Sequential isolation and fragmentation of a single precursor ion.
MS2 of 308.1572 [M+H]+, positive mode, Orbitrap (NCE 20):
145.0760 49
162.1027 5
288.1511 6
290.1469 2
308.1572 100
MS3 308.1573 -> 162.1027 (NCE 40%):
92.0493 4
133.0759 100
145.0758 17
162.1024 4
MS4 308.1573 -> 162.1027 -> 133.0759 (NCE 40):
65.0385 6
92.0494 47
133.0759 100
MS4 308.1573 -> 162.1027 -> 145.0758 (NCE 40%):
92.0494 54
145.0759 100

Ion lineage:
C16H20F2N3O+ -(C7H8F2O)-> C9H12N3+ -(CH3N)-> C8H9N2+
C16H20F2N3O+ -(C7H8F2O)-> C9H12N3+ -(H3N)-> C9H9N2+
{"formula": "C16H19F2N3O", "smiles": "c1cccc2[nH]c(CCNC(=O)C3CCCC(F)(F)C3)nc12"}
